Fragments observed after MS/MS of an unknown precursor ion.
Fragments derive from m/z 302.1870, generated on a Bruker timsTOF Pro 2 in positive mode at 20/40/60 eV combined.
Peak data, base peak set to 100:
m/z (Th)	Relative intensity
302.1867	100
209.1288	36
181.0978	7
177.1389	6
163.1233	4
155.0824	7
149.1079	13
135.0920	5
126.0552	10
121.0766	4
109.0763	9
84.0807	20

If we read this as [M+H]+, the neutral should be 302.1870 - 1.0073 = 301.1797 Da.
Against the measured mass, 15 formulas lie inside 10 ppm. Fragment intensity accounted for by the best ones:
C14H24FN3O3 -1.5 ppm, 100%
C17H23N3O2 +2.3 ppm, 100%
C12H24ClN7 +5.2 ppm, 80%
C14H27N3O2S -8.9 ppm, 100%
Parsimony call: C17H23N3O2 (+2.3 ppm, RDBE 8) beats C14H24FN3O3, which covers the fragments equally but needs more heteroatom kinds.
Reading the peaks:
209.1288 C11H17N2O2+, loss of C6H7N
181.0978 C9H13N2O2+, loss of C8H11N
155.0824 C7H11N2O2+, loss of C10H13N
149.1079 C9H13N2+, loss of C8H11NO2
126.0552 C6H8NO2+, loss of C11H16N2
109.0763 C6H9N2+, loss of C11H15NO2
84.0807 C5H10N+, loss of C12H14N2O2; tetrahydropyridinium (piperidine type)
Candidate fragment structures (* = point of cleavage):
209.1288 *C1CCCN(C(=O)C2CCNC(=O)C2)C1
126.0552 *C(=O)C1CCNC(=O)C1
84.0807 *C1CCCN(*)C1
Answer: 4-[3-(phenylamino)piperidine-1-carbonyl]piperidin-2-one; C17H23N3O2; O=C1CC(C(=O)N2CCCC(Nc3ccccc3)C2)CCN1
